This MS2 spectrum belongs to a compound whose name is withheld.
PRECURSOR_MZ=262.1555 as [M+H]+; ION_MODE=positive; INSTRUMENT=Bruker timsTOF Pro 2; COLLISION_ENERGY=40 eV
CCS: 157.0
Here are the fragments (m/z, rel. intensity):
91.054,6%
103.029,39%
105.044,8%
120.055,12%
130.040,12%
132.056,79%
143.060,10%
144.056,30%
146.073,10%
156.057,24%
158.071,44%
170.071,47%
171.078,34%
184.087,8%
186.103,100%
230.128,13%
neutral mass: 261.1477
precursor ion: C14H20N3O2+
fragments: 186.103 C11H12N3+; 170.071 C10H8N3+; 132.056 C7H6N3+
formula: C14H19N3O2
rdbe: 7
groups: methoxy, aniline nitrogen, nitrile, pyridine, morpholine
name: 6-[6-(methoxymethyl)-2,2-dimethylmorpholin-4-yl]pyridine-2-carbonitrile
smiles: COCC1CN(c2cccc(C#N)n2)CC(C)(C)O1
